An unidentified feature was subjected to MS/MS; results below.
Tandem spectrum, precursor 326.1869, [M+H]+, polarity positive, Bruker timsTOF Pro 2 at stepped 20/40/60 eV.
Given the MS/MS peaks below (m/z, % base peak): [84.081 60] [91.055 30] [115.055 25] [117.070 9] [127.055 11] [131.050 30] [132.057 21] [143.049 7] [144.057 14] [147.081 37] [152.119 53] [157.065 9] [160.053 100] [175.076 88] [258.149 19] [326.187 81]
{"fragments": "175.076 C11H11O2+; 160.053 C8H6N3O+; 84.081 C5H10N+", "diagnostic_ions": "91.055 = benzyl/tropylium; 84.081 = tetrahydropyridinium (piperidine type)", "formula": "C19H23N3O2", "rdbe": "10", "smiles": "COc1ccccc1C1CC1C(=O)N1CCCC(n2cccn2)C1"}
